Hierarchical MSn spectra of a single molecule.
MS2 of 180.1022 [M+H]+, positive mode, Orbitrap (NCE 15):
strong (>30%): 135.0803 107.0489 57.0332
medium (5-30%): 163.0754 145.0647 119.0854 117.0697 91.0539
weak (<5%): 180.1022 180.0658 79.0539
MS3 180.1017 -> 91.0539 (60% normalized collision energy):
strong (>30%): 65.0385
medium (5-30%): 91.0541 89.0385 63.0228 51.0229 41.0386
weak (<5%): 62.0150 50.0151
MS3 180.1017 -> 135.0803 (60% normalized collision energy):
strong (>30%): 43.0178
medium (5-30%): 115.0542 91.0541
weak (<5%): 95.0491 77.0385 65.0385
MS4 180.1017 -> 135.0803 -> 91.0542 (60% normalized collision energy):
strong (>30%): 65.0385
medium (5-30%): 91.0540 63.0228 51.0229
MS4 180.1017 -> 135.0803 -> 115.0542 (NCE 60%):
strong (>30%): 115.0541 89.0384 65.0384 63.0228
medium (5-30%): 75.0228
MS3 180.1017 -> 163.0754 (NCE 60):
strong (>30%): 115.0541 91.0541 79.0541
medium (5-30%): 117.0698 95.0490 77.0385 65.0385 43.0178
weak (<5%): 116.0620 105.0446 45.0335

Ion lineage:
C10H14NO2+ -(C3H7NO2)-> C7H7+
C10H14NO2+ -(CH3NO)-> C9H11O+ -(C2H4O)-> C7H7+
C10H14NO2+ -(CH3NO)-> C9H11O+ -(H4O)-> C9H7+
C10H14NO2+ -(H3N)-> C10H11O2+
Suggest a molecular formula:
C10H13NO2
What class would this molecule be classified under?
Carboxylic acids and derivatives
In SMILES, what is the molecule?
C(N)(CC)(C(=O)O)c1ccccc1
Assigned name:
2-amino-2-phenylbutanoic acid
